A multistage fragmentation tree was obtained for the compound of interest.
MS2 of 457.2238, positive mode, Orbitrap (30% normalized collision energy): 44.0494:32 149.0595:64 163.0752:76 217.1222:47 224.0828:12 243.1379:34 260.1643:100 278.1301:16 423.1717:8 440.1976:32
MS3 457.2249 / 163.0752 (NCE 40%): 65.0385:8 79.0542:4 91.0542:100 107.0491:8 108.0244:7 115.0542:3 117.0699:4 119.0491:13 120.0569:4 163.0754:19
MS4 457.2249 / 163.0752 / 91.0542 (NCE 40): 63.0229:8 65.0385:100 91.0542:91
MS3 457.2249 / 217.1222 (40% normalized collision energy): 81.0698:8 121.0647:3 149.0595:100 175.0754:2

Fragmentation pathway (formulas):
C24H30FN4O4+, minus C14H19FN4O2 gives C10H11O2+, minus C3H4O2 gives C7H7+
C24H30FN4O4+, minus C10H13FN4O2 gives C14H17O2+
Adduct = [M+NH4]+
Formula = C24H26FN3O4
Smiles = c1(C(N)=O)cc(NC(=O)N2CC3(CCCC3)c3cc4c(cc3C2C)OCCO4)ccc1F
